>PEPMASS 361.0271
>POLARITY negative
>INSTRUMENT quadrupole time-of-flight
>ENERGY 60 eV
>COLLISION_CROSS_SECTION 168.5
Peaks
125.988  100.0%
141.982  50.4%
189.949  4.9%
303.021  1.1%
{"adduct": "[M-H]-", "candidate_formulas": "C13H15ClN2O6S (+1.2 ppm), C16H20Cl2OS2 (+3.1 ppm), C7H16ClF4N4O2PS (-3.4 ppm), C16H17Cl2FO2S (+9.2 ppm); 174 CHNOPSFCl formulas within 10 ppm", "formula": "C13H15ClN2O6S", "fragments": "189.949 C6H3ClO3S-", "smiles": "C1C(=O)NC(C)CN1S(=O)(=O)c1ccc(OCC(=O)O)c(Cl)c1"}
